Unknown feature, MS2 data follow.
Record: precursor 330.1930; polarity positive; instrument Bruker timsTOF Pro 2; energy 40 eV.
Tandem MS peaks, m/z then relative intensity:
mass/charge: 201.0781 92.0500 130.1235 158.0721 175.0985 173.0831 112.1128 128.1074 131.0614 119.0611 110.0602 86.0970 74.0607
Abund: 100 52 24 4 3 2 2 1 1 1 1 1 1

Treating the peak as [M+H]+ leaves a neutral of 330.1930 - 1.0073 = 329.1857 Da.
Candidates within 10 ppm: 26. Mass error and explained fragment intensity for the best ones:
C17H23N5O2 +1.7 ppm, 100%
C14H24FN5O3 -1.8 ppm, 100%
C17H31NOS2 +3.1 ppm, 94%
C15H28N3O3P -3.4 ppm, 98%
C16H28ClN3O2 -3.9 ppm, 97%
Equal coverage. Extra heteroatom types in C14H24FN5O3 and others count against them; C17H23N5O2 stands (+1.7 ppm, RDBE 9).
Peak-by-peak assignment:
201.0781 C10H9N4O+, loss of C7H15NO
175.0985 C9H11N4+, loss of C8H13NO2
158.0721 C9H8N3+, loss of C8H16N2O2
130.1235 C7H16NO+, loss of C10H8N4O
92.0500 C6H6N+, loss of C11H18N4O2
This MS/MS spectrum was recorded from O1CCN(C(=O)Nc2cnn(Cc3ccccn3)c2)CC1(C)CC, which has the formula C17H23N5O2.
